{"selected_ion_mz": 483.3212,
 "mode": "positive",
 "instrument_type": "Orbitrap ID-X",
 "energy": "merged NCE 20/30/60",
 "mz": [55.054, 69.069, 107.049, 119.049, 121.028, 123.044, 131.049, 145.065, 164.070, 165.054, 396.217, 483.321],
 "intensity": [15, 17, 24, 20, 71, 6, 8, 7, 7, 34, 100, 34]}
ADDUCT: [M]+
FORMULA: C29H43N2O4+
FRAGMENTS: 396.217 C24H30NO4+; 121.028 C7H5O2+; 107.049 C7H7O+
CLASS: Benzenoids > Benzene and substituted derivatives > Anilides
SMILES: CCCCCCCCOc1ccccc1C(=O)Nc1ccc(C(=O)OCC[N+](C)(CC)CC)cc1
NAME: Otilonium
